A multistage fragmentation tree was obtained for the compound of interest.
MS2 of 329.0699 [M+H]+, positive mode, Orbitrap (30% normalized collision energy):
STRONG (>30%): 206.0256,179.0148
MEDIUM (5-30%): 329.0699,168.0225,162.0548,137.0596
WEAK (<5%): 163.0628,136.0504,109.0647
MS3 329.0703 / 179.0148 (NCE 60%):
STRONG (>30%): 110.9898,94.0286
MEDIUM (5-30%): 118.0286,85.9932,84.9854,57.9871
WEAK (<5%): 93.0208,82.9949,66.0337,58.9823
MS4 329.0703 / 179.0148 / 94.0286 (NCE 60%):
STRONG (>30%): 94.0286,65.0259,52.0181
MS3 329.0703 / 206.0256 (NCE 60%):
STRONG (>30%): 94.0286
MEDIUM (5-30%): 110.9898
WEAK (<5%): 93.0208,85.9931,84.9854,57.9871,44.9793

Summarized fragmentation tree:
C15H13N4O3S+, minus C7H7O2 gives C8H6N4OS+
What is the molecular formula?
C15H12N4O3S
Putative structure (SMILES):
COc1cccc(OCc2nn3c(-c4ccco4)nnc3s2)c1
